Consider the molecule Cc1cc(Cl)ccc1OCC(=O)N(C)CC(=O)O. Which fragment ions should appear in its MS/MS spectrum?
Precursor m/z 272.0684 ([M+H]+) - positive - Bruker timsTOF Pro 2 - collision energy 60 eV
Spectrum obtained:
74.0605 ; intensité 43
79.0545 ; intensité 21
89.0389 ; intensité 777
90.0463 ; intensité 346
91.0543 ; intensité 149
99.0001 ; intensité 468
125.0155 ; intensité 1000
CCS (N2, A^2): 163.0
